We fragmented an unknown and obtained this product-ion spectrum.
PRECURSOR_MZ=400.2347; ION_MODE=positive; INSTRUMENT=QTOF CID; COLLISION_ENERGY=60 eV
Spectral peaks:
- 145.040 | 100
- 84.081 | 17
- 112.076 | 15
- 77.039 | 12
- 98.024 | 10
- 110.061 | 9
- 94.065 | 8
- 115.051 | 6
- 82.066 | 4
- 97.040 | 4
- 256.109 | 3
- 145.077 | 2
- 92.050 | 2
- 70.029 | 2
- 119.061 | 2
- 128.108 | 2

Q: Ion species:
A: [M+H]+
Q: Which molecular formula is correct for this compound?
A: C21H29N5O3
Q: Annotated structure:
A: C(CNC(=O)N1CCC(c2nc(-c3ccccc3)no2)CC1)C(=O)NC(C)CC
